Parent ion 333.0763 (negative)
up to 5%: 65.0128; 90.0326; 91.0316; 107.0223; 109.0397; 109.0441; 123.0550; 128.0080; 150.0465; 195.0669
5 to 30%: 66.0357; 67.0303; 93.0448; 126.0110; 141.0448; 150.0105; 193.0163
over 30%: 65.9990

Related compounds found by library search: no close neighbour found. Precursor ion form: [M-H]-. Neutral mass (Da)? 334.0833. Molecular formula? C15H15ClN4O3. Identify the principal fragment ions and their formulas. 150.0105 C8H5ClN-; 126.0110 C6H5ClN-; 109.0397 C5H5N2O-; 93.0448 C5H5N2-; 67.0303 C3H3N2-; 66.0357 C4H4N-; 65.0128 C3HN2-. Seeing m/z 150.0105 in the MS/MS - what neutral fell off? C7H9N3O3. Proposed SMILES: O=C(O)c1cc(C(=O)N2CCN(c3cccc(Cl)c3)CC2)n[nH]1. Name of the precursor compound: 3-[4-(3-chlorophenyl)piperazine-1-carbonyl]-1H-pyrazole-5-carboxylic acid. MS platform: Bruker timsTOF Pro 2. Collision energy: 60 eV. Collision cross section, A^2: 182.2.
